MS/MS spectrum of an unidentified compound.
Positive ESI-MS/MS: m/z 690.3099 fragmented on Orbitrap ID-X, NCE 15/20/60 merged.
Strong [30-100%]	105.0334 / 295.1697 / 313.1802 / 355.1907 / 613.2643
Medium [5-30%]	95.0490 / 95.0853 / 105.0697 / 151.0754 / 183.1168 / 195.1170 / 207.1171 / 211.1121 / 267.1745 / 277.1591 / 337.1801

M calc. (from [M+NH4]+): 690.3099 - 18.0338 = 672.2761 Da
The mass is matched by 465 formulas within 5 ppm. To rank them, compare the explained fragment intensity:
C37H38F2N4O6 +0.2 ppm, 100%
C32H44N6O6S2 -0.4 ppm, 100%
C35H44O13 -3.1 ppm, 100%
Fragment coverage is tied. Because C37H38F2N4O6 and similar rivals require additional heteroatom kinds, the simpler C35H44O13 is chosen (-3.1 ppm; RDBE 14).
How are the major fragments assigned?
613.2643 C33H41O11+, loss of C2H7NO2
151.0754 C9H11O2+, loss of C26H37NO11
105.0697 C8H9+, loss of C27H39NO13
105.0334 C7H5O+, loss of C28H43NO12; benzoyl
95.0853 C7H11+, loss of C28H37NO13
95.0490 C6H7O+, loss of C29H41NO12
With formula C35H44O13, the structure that explains the spectrum is O(C(=O)CO)C1C2C(OC(=O)c3ccccc3)C(C)CC2(O)C(OC(C)=O)C2(C)C3CC(C)(C)C(=O)C3CC1(OC(C)=O)C2OC(C)=O.
Biosynthetic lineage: Terpenoids > Diterpenoids
Which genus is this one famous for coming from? Euphorbia
